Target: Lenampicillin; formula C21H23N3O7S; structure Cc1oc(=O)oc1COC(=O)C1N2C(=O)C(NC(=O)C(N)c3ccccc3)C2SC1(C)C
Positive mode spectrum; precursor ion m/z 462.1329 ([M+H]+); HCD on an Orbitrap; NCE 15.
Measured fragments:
Tall:
106.065 [C7H8N+] 160.043 [C6H10NO2S+] 174.055 [C10H8NO2+] 272.058 [C11H14NO5S+]
Medium:
113.023 [C5H5O3+] 191.081 [C10H11N2O2+] 192.048 [C10H10NOS+] 333.090 [C16H17N2O4S+]
Short:
211.071 [C9H11N2O4+] 305.095 [C15H17N2O3S+] 462.132 [C21H24N3O7S+]
